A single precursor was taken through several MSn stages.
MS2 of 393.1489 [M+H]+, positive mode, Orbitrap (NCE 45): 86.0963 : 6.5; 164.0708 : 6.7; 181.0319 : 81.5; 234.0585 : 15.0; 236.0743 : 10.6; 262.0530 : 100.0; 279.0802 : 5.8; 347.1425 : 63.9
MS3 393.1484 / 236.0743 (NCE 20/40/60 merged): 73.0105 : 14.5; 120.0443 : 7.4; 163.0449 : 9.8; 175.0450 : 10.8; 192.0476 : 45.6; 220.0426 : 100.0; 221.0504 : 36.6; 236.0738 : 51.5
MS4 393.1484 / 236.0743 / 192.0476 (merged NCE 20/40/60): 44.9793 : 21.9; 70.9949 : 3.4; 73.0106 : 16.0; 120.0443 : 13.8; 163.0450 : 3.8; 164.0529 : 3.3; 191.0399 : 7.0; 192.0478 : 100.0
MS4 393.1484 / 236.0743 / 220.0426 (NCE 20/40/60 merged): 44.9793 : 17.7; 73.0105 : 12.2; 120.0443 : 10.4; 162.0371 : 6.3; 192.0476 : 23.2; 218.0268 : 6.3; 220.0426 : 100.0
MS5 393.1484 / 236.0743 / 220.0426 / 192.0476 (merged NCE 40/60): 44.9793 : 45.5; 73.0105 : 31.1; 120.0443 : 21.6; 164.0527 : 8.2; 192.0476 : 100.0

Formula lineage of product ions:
C19H25N2O5S+, minus C7H11NO3 gives C12H14NO2S+, minus C2H4O gives C10H10NOS+
C19H25N2O5S+, minus C7H11NO3 gives C12H14NO2S+, minus CH4 gives C11H10NO2S+, minus CO gives C10H10NOS+
{"formula": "C19H24N2O5S", "class": "Amino acids, peptides, and analogues", "name": "EiM08-12818", "smiles": "COc1ccc(-c2nc(C)c(C(=O)NC(CC(C)C)C(=O)O)s2)cc1OC"}
